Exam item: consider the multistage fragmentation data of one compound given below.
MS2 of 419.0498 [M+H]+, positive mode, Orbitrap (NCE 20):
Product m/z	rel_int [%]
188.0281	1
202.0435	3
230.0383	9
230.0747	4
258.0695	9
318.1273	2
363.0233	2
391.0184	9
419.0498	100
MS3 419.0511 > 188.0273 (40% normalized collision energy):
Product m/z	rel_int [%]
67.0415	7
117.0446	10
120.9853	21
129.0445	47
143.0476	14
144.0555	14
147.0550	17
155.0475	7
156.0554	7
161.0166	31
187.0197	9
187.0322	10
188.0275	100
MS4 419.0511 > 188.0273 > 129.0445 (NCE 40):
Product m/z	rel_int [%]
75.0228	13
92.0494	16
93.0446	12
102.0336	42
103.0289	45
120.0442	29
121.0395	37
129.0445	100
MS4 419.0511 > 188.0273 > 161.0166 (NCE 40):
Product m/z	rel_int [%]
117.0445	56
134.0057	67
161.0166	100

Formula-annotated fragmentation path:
C19H17Cl2N4OS+ -(C10H11Cl2NO)-> C9H6N3S+ -(CHNS)-> C8H5N2+
C19H17Cl2N4OS+ -(C10H11Cl2NO)-> C9H6N3S+ -(CHN)-> C8H5N2S+
formula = C19H16Cl2N4OS
smiles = N#Cc1cc2c(nc1SCC(=O)Nc1cc(Cl)ccc1Cl)C1CCN2CC1
